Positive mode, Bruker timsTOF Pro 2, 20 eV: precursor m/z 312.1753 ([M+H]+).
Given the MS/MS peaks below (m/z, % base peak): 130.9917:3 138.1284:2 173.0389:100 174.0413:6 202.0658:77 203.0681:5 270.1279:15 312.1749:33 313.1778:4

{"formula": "C15H25N3O2S", "smiles": "CC(C)n1cc(S(=O)(=O)N2CC=C(C(C)(C)C)CC2)cn1"}
